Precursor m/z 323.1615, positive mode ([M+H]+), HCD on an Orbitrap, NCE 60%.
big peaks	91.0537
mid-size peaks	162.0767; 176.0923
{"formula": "C17H18N6O", "fragments": "176.0923 C8H10N5+; 162.0767 C7H8N5+; 91.0537 C7H7+", "rdbe": "12", "groups": "lactam; benzene ring; piperazine; pyrazole; pyrimidine", "smiles": "Cn1ncc2c(N3CCN(Cc4ccccc4)C(=O)C3)ncnc21"}
